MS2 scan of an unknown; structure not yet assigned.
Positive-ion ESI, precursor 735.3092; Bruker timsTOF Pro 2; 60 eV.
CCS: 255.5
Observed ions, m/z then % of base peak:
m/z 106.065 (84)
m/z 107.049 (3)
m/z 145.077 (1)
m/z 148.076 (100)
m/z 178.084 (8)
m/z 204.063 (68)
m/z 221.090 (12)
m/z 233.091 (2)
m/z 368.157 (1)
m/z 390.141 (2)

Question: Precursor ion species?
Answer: [2M+H]+
Question: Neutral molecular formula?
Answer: C18H20F3N3O2
Question: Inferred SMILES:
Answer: C(=O)(NCc1ccc(NC(C)=O)cc1)c1cc(C)n(CC(F)(F)F)c1C
